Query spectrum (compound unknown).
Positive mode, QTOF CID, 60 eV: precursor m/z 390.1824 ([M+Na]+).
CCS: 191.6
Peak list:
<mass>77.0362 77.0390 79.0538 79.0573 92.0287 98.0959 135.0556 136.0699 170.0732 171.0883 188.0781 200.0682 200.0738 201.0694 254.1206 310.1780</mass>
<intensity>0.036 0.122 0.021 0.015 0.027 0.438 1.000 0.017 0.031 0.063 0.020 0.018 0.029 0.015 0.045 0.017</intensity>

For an [M+Na]+ ion, the uncharged species has mass 390.1824 - 22.9892 = 367.1932 Da.
Mass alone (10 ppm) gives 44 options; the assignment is C18H29N3O3S, error +0.6 ppm, RDBE 6.
Fragments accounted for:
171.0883 C9H12N2Na+, loss of C9H17NO3S
135.0556 C7H7N2O+, loss of C11H22NNaO2S
98.0959 C6H12N+, loss of C12H17N2NaO3S
77.0390 C6H5+, loss of C12H24N3NaO3S
Pieces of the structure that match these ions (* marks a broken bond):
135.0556 *C(=O)c1cc(C2CC2)n(*)n1
98.0959 *C1CCCC1N(*)C
Formula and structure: C18H29N3O3S; c1c(C(=O)N(C)C2CCCC2S(C)(=O)=O)nn(C(C)(C)C)c1C1CC1
